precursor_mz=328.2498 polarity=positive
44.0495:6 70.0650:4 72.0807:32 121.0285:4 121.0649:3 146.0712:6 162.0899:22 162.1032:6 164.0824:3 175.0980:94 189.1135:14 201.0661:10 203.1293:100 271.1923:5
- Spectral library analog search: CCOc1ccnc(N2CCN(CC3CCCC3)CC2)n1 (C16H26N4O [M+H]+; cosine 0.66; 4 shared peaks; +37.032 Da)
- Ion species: [M+H]+
- Which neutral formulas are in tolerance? C19H29N5 (+0.7 ppm), C16H30FN5O (-2.8 ppm), C18H33NO4 (+4.8 ppm), C18H34ClN3 (-4.9 ppm)
- MolecularFormula: C19H29N5
- Unsaturation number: 8
- What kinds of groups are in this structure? tertiary amine, pyrimidine
- Name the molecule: 1-{7-cyclopentyl-5,6-dimethyl-7H-pyrrolo[2,3-d]pyrimidin-4-yl}-4-methyl-1,4-diazepane
- SMILES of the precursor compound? Cc1c(C)n(C2CCCC2)c2ncnc(N3CCCN(C)CC3)c12
- MS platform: Orbitrap ID-X
- Energy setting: NCE 60%
